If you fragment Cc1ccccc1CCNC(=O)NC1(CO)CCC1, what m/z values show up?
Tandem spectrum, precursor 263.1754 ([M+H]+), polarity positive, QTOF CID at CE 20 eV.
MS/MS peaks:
67.055  8 [C5H7+]
84.082  11 [C5H10N+]
85.066  5 [C5H9O+]
102.092  100 [C5H12NO+]
119.086  6 [C9H11+]
179.119  3 [C10H15N2O+]
263.176  5 [C15H23N2O2+]
Collision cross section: 158.4
